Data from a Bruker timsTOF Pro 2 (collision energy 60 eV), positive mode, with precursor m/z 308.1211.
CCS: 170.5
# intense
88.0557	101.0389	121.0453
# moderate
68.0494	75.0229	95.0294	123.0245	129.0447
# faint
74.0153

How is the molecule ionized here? [M+H]+. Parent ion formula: C15H16F2N3O2+. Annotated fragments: 95.0294 C6H4F+, 88.0557 C4H7FN+, 68.0494 C4H6N+. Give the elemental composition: C15H15F2N3O2. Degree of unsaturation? 9. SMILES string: NC(=O)C1CC(F)CN1Cc1ncc(-c2cccc(F)c2)o1. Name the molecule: (2S,4R)-4-fluoro-1-{[5-(3-fluorophenyl)-1,3-oxazol-2-yl]methyl}pyrrolidine-2-carboxamide.
